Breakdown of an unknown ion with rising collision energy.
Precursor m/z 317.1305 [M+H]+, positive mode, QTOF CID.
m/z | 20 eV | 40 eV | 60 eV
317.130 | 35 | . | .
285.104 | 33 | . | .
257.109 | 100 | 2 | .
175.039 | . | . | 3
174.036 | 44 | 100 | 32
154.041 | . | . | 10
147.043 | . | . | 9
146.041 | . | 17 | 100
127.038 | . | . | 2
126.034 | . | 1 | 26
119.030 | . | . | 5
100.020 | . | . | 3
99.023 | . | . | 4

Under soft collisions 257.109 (C15H14FN2O+) leads; under hard collisions 146.041 (C9H5FN+) leads.
- what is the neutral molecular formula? C17H17FN2O3
- SMILES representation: O=C(c1cc(F)cc2cccnc12)N1CCCCC1C(=O)OC
- Known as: methyl 1-(6-fluoroquinoline-8-carbonyl)piperidine-2-carboxylate
